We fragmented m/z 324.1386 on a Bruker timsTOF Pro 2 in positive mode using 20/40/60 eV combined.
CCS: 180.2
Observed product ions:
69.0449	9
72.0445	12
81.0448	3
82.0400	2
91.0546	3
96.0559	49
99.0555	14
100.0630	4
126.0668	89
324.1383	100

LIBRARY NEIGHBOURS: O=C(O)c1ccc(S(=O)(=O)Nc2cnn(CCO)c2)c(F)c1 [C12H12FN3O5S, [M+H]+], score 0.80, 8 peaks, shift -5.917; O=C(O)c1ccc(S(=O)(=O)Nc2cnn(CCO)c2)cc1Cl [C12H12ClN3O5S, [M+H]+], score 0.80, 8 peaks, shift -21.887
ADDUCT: [M+H]+
NEUTRAL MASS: 323.1304
FORMULA: C15H21N3O3S
PRECURSOR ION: C15H22N3O3S+
SMILES: CC(C)(C)c1ccccc1S(=O)(=O)Nc1cnn(CCO)c1
